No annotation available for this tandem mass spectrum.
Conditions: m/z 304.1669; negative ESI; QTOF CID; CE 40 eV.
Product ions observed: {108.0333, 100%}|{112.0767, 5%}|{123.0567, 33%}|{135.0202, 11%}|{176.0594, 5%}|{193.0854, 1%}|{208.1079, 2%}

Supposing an [M-H]- ion, M works out to 304.1669 + 1.0073 = 305.1742 Da.
Entry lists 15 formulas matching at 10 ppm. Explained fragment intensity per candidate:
C16H23N3O3 +0.8 ppm, 98%
C10H24N7O2P +4.2 ppm, 90%
C9H20FN9O2 +5.8 ppm, 93%
best_formula=C16H23N3O3 ppm_error=+0.8 rdbe=7
Can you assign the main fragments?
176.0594 C9H8N2O2-, loss of C7H14NO
135.0202 C6H3N2O2-, loss of C10H19NO
123.0567 C6H7N2O-, loss of C10H15NO2
112.0767 C6H10NO-, loss of C10H12N2O2
108.0333 C5H4N2O-, loss of C11H18NO2
For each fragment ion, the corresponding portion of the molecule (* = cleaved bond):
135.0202 *Oc1ccc(NC(*)=O)cn1
123.0567 *Nc1ccc(OC)nc1
112.0767 *NC(=O)C1CCCC1
108.0333 *Nc1ccc(O*)nc1
Name: 3-(cyclopentylformamido)-N-(6-methoxypyridin-3-yl)butanamide; Formula: C16H23N3O3; SMILES: COc1ccc(NC(=O)CC(C)NC(=O)C2CCCC2)cn1
